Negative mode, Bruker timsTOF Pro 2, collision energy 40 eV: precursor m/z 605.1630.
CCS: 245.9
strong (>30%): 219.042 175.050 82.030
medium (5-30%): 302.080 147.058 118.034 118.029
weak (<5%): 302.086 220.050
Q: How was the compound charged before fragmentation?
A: [2M-H]-
Q: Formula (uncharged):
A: C14H13N3O5
Q: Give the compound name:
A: 2-{[3-(5-methyl-1,2-oxazole-3-amido)phenyl]formamido}acetic acid
Q: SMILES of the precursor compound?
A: c1(NC(=O)c2cc(C)on2)cccc(C(=O)NCC(=O)O)c1
